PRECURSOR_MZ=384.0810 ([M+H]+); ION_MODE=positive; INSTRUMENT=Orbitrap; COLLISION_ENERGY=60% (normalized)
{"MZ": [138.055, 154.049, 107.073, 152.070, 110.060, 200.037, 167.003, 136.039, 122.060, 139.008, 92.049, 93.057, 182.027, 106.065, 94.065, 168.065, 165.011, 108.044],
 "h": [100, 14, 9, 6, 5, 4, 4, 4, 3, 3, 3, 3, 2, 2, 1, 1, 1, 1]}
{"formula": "C16H15F2N3O4S", "class": "Sulfinylbenzimidazoles", "smiles": "COc1ccnc(C[S+]([O-])c2nc3ccc(OC(F)F)cc3[nH]2)c1OC", "name": "pantoprazole"}
